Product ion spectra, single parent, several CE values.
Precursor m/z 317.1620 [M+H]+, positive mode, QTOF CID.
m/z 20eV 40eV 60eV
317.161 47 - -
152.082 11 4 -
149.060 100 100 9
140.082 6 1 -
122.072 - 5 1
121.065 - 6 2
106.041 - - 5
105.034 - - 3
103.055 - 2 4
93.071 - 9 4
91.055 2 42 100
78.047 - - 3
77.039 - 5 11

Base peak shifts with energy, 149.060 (C9H9O2+) first, then 91.055 (C7H7+) at the top of the ramp.
- Determine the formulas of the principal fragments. 152.082 C7H10N3O+, 149.060 C9H9O2+, 91.055 C7H7+, 77.039 C6H5+
- Molecular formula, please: C16H20N4O3
- Identify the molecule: 3-methoxy-2-methyl-N-{[(2S,3S)-2-(1H-1,2,4-triazol-5-yl)oxolan-3-yl]methyl}benzamide
- Annotation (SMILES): c1ccc(C(=O)NCC2CCOC2c2ncn[nH]2)c(C)c1OC
